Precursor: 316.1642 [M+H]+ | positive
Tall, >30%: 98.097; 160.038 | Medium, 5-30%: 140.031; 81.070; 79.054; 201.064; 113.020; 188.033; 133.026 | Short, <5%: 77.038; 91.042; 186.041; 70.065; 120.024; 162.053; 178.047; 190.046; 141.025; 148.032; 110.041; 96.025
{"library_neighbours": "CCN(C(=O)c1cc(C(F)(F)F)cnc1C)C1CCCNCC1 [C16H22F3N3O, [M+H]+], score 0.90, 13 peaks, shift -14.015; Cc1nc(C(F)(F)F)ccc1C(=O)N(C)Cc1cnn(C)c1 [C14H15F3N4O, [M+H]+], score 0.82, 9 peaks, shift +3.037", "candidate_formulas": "C10H26FN5OS2 (+2.0 ppm), C15H20F3N3O (+3.4 ppm), C18H19F2N3 (+7.0 ppm); 32 CHNOPSFCl formulas within 10 ppm", "formula": "C15H20F3N3O", "fragments": "201.064 C9H8F3N2+; 188.033 C8H5F3NO+; 160.038 C7H5F3N+; 140.031 C7H4F2N+; 98.097 C6H12N+; 81.070 C6H9+; 79.054 C6H7+; 77.038 C6H5+", "rdbe": "6", "groups": "amide, secondary amine, pyridine, trifluoromethyl", "smiles": "Cc1ncc(C(F)(F)F)cc1C(=O)N(C)C1CCCNCC1", "name": "N-(azepan-4-yl)-N,2-dimethyl-5-(trifluoromethyl)pyridine-3-carboxamide", "instrument": "Bruker timsTOF Pro 2", "collision_energy": "60 eV", "ccs": "174.6"}
